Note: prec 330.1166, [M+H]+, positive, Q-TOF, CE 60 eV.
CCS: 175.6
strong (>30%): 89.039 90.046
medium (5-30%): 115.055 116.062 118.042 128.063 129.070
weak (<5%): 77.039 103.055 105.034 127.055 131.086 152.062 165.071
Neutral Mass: 329.1086
Precursor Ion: C18H20NO3S+
Fragments: 118.042 C8H6O+, 90.046 C7H6+, 89.039 C7H5+
Diagnostic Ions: 105.034 = benzoyl
Formula: C18H19NO3S
Rdbe: 10
Groups: amide; benzene ring
Name: 3-[(benzenesulfonyl)methyl]-N-cyclopropyl-N-methylbenzamide
Smiles: CN(C(=O)c1cccc(CS(=O)(=O)c2ccccc2)c1)C1CC1
